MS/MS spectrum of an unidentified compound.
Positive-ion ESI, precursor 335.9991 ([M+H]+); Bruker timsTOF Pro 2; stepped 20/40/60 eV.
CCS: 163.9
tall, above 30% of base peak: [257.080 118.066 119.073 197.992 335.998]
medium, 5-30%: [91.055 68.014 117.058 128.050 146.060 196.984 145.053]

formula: C13H10BrN3O3
smiles: NC(=O)c1cc(C(=O)N2CCc3cccc(Br)c32)on1
name: 5-(7-bromo-2,3-dihydro-1H-indole-1-carbonyl)-1,2-oxazole-3-carboxamide
